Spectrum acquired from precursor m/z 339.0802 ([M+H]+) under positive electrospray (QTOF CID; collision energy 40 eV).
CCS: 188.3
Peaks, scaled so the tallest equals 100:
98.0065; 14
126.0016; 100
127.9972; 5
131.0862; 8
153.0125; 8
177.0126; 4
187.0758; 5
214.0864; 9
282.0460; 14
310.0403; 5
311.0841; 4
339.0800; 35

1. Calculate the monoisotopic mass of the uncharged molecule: 338.0725
2. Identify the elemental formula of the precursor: C18H15N2O3S+
3. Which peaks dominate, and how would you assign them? 311.0841 C17H15N2O2S+; 310.0403 C16H10N2O3S+; 282.0460 C15H10N2O2S+; 187.0758 C12H11O2+; 153.0125 C6H5N2OS+; 131.0862 C10H11+
4. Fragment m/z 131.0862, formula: C10H11+
5. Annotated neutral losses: CO (carbon monoxide) to 311.0841
6. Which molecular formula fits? C18H14N2O3S
7. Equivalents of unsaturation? 13
8. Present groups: benzene ring; thiophene; pyrimidine
9. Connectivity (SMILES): CCCc1cc(=O)oc2cc(Oc3ncnc4ccsc34)ccc12
